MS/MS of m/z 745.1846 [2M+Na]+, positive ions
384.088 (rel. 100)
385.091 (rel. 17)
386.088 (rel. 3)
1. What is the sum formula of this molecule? C18H19NO5S
2. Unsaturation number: 10
3. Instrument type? Bruker timsTOF Pro 2
4. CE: 20 eV
5. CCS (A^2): 253.9
